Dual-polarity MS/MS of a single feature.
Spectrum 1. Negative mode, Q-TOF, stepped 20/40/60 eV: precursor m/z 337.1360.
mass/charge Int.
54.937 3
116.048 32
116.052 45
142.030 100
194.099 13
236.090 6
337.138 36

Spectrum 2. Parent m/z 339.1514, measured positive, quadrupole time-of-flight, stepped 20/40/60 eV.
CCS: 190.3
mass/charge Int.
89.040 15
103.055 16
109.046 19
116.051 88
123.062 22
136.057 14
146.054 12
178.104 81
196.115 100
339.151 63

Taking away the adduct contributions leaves 338.1433 from 337.1360 as [M-H]-, 338.1441 from 339.1514 as [M+H]+.
Q: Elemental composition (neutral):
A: C20H19FN2O2
Q: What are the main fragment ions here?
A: from the [M+H]+ precursor, 196.115 C11H15FNO+, 178.104 C11H13FN+, 136.057 C8H7FN+, 123.062 C8H8F+, 109.046 C7H6F+
Q: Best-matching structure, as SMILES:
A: CC1CN(C(=O)Cc2ccc(C#N)cc2)CC(c2ccc(F)cc2)O1
